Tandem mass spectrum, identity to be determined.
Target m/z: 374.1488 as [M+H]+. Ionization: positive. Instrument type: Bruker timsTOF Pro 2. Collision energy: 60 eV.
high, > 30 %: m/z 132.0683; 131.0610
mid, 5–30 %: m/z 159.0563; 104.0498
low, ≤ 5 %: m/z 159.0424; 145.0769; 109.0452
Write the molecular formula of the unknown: C20H18F3N3O
Annotated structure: O=C(Cc1c[nH]c2ncccc12)N(Cc1ccccc1C(F)(F)F)C1CC1
